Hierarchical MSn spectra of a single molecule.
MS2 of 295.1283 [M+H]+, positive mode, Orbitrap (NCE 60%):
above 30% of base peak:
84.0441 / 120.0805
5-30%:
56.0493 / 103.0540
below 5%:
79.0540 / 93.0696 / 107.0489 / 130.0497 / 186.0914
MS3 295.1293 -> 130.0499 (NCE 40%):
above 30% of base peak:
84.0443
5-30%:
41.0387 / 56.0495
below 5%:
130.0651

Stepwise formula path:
C14H19N2O5+ -(C9H11NO2)-> C5H8NO3+
Formula: C14H18N2O5
Class: Carboxylic acids and derivatives / Amino acids, peptides, and analogues
Np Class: Amino acids and Peptides / Small peptides / Dipeptides
Smiles: O=C(O)C(N)CCC(=O)NC(Cc1ccccc1)C(=O)O
Name: H-gamma-glu-phe-oh
Main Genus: Allium
